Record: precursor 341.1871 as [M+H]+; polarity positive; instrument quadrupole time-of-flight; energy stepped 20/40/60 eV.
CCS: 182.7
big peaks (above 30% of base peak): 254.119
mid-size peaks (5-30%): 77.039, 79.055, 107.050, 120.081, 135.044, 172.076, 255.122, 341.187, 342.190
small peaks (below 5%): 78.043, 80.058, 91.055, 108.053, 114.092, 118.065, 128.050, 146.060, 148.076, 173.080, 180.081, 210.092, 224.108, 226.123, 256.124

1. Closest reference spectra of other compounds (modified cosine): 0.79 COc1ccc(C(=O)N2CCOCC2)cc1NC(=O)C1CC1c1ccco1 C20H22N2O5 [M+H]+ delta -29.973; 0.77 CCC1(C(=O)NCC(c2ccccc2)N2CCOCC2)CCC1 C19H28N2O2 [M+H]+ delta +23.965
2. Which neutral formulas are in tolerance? C20H24N2O3 (+3.3 ppm), C10H22F2N8O3 (+4.5 ppm), C15H22F2N6O (-7.3 ppm), C25H24O (-8.5 ppm); 41 CHNOPSFCl formulas within 10 ppm
3. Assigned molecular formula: C20H24N2O3
4. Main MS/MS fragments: 254.119 C16H16NO2+; 172.076 C11H10NO+; 79.055 C6H7+
5. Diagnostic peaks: 77.039 = phenyl
6. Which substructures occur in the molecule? amide; tertiary amine; benzene ring; morpholine; furan
7. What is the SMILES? c1cccc(N(CCN2CCOCC2)C(=O)C2CC2c2ccco2)c1
